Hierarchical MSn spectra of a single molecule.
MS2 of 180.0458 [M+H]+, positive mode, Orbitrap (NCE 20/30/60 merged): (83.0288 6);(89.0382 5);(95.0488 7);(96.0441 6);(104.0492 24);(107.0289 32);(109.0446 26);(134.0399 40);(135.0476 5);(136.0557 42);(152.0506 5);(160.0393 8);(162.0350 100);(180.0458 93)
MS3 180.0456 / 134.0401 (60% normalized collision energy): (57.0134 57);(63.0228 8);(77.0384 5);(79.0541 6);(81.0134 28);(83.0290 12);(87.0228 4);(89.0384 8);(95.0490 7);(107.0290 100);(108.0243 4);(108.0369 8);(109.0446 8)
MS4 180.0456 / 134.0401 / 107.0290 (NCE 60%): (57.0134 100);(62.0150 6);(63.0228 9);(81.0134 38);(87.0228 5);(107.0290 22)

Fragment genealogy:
C9H7FNO2+, minus CH2O2 gives C8H5FN+, minus CHN gives C7H4F+
What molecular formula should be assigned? C9H6FNO2
State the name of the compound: 4-FLUORO-1H-INDOLE-3-CARBOXYLIC ACID
Give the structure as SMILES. O=C(O)c1c[nH]c2cccc(F)c12
